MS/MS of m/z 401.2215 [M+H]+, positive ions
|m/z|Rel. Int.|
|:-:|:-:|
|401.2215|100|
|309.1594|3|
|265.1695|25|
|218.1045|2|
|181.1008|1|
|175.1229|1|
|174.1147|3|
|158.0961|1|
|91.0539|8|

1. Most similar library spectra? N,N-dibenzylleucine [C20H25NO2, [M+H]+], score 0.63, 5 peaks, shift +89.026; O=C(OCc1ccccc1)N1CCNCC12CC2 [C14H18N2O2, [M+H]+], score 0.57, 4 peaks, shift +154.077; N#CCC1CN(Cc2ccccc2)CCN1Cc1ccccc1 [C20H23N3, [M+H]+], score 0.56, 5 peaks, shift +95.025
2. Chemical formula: C26H28N2O2
3. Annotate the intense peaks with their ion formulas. 309.1594 C19H21N2O2+; 265.1695 C18H21N2+; 91.0539 C7H7+
4. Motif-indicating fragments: 91.0539 = benzyl/tropylium
5. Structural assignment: O=C(OCc1ccccc1)C1CN(Cc2ccccc2)CCN1Cc1ccccc1
6. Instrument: Orbitrap ID-X
7. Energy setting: NCE 20%
